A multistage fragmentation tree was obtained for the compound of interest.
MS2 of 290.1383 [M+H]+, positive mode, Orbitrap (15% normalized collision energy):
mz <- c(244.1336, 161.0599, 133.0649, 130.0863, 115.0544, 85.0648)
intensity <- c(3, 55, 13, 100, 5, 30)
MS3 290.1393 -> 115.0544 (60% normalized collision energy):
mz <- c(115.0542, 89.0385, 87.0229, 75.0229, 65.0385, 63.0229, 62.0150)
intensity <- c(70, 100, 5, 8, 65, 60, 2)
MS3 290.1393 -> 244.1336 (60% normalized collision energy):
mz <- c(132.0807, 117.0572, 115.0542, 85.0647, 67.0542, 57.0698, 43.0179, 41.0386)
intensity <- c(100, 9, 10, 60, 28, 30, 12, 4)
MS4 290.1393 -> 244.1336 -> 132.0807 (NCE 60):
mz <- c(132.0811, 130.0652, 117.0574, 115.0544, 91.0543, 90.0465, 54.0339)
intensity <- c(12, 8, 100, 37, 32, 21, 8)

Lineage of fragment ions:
C16H20NO4+ -(C7H13NO4)-> C9H7+
C16H20NO4+ -(CH2O2)-> C15H18NO2+ -(C6H8O2)-> C9H10N+
1. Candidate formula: C16H19NO4
2. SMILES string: C1CC(NC(=O)C2CCCCO2)(C(=O)O)c2ccccc21
